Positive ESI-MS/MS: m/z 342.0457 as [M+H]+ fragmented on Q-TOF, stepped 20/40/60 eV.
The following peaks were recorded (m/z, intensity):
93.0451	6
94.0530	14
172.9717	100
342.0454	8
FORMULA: C13H16BrN3O3
SMILES: O=C(Nc1ccncc1Br)NC1CCC(C(=O)O)CC1
NAME: 4-{[(3-bromopyridin-4-yl)carbamoyl]amino}cyclohexane-1-carboxylic acid
